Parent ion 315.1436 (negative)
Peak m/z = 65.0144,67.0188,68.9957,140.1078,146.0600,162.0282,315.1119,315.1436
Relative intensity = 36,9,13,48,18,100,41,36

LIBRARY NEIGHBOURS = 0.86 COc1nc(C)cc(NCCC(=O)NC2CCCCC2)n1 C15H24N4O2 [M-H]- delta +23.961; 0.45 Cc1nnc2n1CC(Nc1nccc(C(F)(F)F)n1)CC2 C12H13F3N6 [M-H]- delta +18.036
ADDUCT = [M-H]-
CANDIDATE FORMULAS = C14H19F3N4O (-0.7 ppm), C10H25ClN4O5 (-1.5 ppm), C13H26F2O4S (-3.5 ppm), C7H16F4N10 (+4.2 ppm), C9H22F2N6O2S (+5.0 ppm); 21 CHNOPSFCl formulas within 5 ppm
FORMULA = C14H19F3N4O
FRAGMENTS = 162.0282 C5H3F3N3-; 140.1078 C8H14NO-; 68.9957 CF3-; 67.0188 C4H3O-
SMILES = CC(C)(C)NC(=O)C1CCN(c2cc(C(F)(F)F)ncn2)C1
INSTRUMENT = Orbitrap ID-X, MSn scans merged into one pseudo-MS2
COLLISION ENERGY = NCE 20/40/45/60 merged
